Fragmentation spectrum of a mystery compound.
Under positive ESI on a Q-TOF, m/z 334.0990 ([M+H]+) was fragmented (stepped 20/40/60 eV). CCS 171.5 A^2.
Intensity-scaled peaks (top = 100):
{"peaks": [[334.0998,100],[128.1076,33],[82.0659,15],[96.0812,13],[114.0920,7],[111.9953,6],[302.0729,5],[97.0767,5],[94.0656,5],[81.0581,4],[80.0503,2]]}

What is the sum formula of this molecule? C13H20ClN3O3S. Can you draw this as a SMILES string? COC1CC(CN(C)S(=O)(=O)c2cncc(Cl)c2)N(C)C1.
